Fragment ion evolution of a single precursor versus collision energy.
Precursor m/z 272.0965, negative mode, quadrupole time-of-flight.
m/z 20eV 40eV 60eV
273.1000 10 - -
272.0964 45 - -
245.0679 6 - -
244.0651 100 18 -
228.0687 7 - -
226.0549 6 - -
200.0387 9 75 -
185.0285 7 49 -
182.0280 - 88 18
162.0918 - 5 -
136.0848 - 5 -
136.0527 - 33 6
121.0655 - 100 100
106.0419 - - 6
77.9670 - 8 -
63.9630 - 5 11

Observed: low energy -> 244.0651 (C10H14NO4S-) base peak; high energy -> 121.0655 (C8H9O-) base peak.
Question: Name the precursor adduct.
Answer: [M-H]-
Question: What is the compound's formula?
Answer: C12H19NO4S
Question: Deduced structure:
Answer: CCOc1cc(C)c(C)cc1S(=O)(=O)NCCO
